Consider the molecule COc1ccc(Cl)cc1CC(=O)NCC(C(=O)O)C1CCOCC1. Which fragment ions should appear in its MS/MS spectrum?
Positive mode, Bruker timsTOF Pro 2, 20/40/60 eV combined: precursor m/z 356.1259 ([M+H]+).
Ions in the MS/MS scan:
95.0493 99 C6H7O+
125.0157 87 C7H6Cl+
139.0758 89 C8H11O2+
155.0264 100 C8H8ClO+
156.1026 38 C8H14NO2+
338.1159 84 C17H21ClNO4+
Collision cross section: 179.9
